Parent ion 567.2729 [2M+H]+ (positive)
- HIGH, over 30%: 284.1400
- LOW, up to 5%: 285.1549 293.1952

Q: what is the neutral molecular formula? C16H17N3O2
Major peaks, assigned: 284.1400 C16H18N3O2+
MS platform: Bruker timsTOF Pro 2
Energy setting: 20 eV
CCS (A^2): 221.5
